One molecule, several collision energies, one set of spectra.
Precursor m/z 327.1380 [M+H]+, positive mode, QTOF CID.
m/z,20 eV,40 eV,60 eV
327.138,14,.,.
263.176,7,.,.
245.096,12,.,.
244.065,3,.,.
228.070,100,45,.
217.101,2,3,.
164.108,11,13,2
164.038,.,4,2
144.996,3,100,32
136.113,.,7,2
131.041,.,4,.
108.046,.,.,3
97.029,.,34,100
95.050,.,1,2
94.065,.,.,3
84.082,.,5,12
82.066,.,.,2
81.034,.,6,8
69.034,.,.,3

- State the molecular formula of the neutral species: C15H22N2O4S
- Annotation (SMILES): Cc1ccc(S(=O)(=O)N2CCCCC2C(=O)N2CCCC2)o1
